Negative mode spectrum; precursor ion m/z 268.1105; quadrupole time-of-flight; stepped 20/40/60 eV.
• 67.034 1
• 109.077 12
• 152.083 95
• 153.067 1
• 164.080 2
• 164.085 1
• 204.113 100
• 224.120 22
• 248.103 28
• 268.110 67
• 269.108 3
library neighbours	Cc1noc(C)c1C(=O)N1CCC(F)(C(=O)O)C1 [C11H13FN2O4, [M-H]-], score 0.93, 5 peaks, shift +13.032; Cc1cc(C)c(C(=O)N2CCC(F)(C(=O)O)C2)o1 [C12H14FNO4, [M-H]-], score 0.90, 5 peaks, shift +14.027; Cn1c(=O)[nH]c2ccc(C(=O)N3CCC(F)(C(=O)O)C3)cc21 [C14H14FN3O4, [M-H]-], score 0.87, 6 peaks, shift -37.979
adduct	[M-H]-
candidate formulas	C12H16FN3O3 (+0.8 ppm), C13H20NO3P (-1.1 ppm), C9H17F2N3O4 (-3.5 ppm), C15H15N3O2 (+5.0 ppm), C10H21FNO4P (-5.4 ppm); 20 CHNOPSFCl formulas within 10 ppm
formula	C12H16FN3O3
smiles	CCCn1cc(C(=O)N2CCC(F)(C(=O)O)C2)cn1
